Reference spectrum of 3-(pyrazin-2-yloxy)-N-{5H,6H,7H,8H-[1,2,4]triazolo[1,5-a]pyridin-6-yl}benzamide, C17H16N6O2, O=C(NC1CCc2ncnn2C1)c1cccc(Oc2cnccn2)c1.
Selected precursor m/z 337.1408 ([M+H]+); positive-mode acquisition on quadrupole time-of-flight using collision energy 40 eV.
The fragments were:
199.0508 <1.00>
171.0560 <0.66>
122.0717 <0.56>
140.0825 <0.16>
143.0610 <0.06>
116.0498 <0.05>
110.0718 <0.05>
198.0666 <0.05>
96.0562 <0.04>
95.0612 <0.03>
337.1423 <0.03>
120.0561 <0.02>
